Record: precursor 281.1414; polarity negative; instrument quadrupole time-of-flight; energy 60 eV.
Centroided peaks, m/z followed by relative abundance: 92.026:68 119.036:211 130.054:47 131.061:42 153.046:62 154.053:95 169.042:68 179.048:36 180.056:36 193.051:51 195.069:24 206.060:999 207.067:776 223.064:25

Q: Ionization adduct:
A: [M-H]-
Q: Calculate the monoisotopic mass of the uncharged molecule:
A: 282.1481
Q: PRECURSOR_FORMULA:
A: C16H17N4O-
Q: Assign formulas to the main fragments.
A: 207.067 C12H7N4-, 154.053 C10H6N2-, 119.036 C5H3N4-
Q: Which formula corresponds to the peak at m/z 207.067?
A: C12H7N4-
Q: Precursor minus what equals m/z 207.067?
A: C4H10O
Q: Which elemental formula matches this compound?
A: C16H18N4O
Q: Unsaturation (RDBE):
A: 10
Q: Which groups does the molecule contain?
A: aniline nitrogen, nitrile, benzene ring
Q: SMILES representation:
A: CC(C)(C)OCc1cccc(Nc2cncc(C#N)n2)c1
